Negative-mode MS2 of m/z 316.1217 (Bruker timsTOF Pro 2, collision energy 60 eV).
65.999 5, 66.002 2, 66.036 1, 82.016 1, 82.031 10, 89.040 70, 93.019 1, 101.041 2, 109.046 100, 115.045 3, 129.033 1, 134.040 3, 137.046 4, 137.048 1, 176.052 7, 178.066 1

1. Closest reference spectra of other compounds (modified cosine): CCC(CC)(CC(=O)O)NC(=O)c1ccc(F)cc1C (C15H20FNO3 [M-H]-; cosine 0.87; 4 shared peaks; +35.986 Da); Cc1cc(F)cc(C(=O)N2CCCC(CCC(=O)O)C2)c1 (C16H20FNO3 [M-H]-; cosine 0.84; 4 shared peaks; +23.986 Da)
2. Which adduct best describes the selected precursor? [M-H]-
3. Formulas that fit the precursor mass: C15H16FN5O2 (+0.5 ppm), C11H21F2NO7 (+1.2 ppm), C14H23NO5S (-2.3 ppm), C10H16F5N5O (+4.7 ppm); 39 CHNOPSFCl formulas within 10 ppm
4. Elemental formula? C15H16FN5O2
5. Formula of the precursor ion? C15H15FN5O2-
6. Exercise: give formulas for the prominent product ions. 176.052 C10H7FNO-; 137.046 C5H5N4O-; 109.046 C7H6F-; 89.040 C7H5-
7. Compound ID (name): 1-(3-fluoro-4-methylbenzoyl)-4-(1H-1,2,3-triazole-4-carbonyl)piperazine
8. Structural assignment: Cc1ccc(C(=O)N2CCN(C(=O)c3c[nH]nn3)CC2)cc1F
